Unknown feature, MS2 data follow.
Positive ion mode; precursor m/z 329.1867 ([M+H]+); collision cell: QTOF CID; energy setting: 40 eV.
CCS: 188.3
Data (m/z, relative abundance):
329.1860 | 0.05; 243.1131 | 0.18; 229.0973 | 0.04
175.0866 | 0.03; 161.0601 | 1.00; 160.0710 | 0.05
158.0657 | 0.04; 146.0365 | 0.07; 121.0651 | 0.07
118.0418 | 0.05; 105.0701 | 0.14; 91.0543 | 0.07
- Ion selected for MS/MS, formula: C19H25N2O3+
- Annotated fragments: 243.1131 C14H15N2O2+; 105.0701 C8H9+; 91.0543 C7H7+
- Which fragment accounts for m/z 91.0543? C7H7+
- m/z 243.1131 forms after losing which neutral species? C5H10O
- Any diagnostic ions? 91.0543 = benzyl/tropylium
- Formula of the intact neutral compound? C19H24N2O3
- Annotation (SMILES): COc1ccccc1C=Cc1nnc(C2CCOC2C(C)(C)C)o1
